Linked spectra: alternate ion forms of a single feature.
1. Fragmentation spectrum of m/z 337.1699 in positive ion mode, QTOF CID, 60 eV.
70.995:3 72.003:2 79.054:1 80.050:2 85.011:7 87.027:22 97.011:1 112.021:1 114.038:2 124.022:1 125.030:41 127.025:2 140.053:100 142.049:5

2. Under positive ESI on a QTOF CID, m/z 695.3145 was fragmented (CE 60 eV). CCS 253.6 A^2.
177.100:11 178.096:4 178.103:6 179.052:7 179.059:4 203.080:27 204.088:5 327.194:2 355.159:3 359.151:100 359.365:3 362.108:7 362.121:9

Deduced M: 336.1626 from 337.1699 as [M+H]+, 336.1626 from 695.3145 as [2M+Na]+.
What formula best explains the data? C16H24N4O2S
Give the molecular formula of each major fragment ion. from the [M+H]+ precursor, 140.053 C7H10NS+, 125.030 C6H7NS+
Structure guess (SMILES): CCc1cnc(C(C)NC(=O)NCC2CC(=O)N(C3CC3)C2)s1
